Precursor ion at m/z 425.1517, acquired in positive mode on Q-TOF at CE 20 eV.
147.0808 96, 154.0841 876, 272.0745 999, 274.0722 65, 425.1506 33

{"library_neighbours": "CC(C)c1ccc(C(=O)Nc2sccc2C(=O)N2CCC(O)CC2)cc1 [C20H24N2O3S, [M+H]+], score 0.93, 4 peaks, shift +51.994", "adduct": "[M+H]+", "candidate_formulas": "C20H22F2N2O6 (-0.4 ppm), C15H20N8O7 (-2.5 ppm), C21H23F3N2O2S (+2.8 ppm), C20H23ClF2N4O2 (-7.9 ppm); 221 CHNOPSFCl formulas within 10 ppm", "formula": "C21H23F3N2O2S", "precursor_ion": "C21H24F3N2O2S+", "fragments": "272.0745 C15H14NO2S+, 154.0841 C6H11F3N+, 147.0808 C10H11O+", "groups": "amide; benzene ring; piperidine; thiophene; trifluoromethyl", "smiles": "CC(C)c1ccc(C(=O)Nc2sccc2C(=O)N2CCCC(C(F)(F)F)C2)cc1", "name": "4-(propan-2-yl)-N-{3-[3-(trifluoromethyl)piperidine-1-carbonyl]thiophen-2-yl}benzamide"}
